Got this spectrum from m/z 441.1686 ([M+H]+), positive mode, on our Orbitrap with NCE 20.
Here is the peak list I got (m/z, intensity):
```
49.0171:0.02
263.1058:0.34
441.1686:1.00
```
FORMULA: C23H25ClN4O3
FRAGMENTS: 263.1058 C13H16ClN4+
GROUPS: amide, methoxy, benzene ring, piperazine, imidazole, aryl chloride
SMILES: COc1ccc(CC(=O)N2CCN(c3nccn3-c3cccc(Cl)c3)CC2)cc1OC
